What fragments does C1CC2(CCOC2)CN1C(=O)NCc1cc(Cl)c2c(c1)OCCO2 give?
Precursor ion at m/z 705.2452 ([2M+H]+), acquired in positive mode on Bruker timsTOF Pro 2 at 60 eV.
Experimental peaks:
(111.0795, 64)
(128.1069, 66)
(154.0863, 999)
(183.0212, 965)
(183.1124, 121)
(353.1263, 259)
